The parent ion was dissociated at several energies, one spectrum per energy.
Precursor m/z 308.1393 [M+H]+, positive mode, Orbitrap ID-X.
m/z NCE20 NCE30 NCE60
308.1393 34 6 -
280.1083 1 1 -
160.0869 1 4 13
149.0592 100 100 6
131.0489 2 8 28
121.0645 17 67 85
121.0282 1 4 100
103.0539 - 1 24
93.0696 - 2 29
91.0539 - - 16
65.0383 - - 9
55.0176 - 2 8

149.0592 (C9H9O2+) dominates at low energy and 121.0282 (C7H5O2+) at high energy.
1. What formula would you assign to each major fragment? 160.0869 C9H10N3+, 149.0592 C9H9O2+, 131.0489 C9H7O+, 121.0645 C8H9O+, 121.0282 C7H5O2+, 103.0539 C8H7+, 93.0696 C7H9+, 91.0539 C7H7+
2. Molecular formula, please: C18H17N3O2
3. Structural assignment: CCOc1ccccc1C(=O)Nc1ccc(-c2ccn[nH]2)cc1
4. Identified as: 2-ethoxy-N-[4-(1H-pyrazol-3-yl)phenyl]benzamide
